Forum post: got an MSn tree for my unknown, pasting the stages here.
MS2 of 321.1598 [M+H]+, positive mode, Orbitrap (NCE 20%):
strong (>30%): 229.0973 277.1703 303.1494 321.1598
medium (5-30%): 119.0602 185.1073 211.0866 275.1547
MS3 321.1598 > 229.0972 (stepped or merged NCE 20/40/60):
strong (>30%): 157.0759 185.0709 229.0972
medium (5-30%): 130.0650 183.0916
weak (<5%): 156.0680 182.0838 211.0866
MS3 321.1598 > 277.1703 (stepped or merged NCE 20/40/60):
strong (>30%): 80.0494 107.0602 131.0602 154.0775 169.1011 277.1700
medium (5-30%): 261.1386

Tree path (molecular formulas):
C20H21N2O2+ -(C7H8)-> C13H13N2O2+
C20H21N2O2+ -(CO2)-> C19H21N2+
FORMULA: C20H20N2O2
SMILES: Cc1ccc(C2Nc3ccccc3NC3=C2C(=O)OC(C)C3)cc1
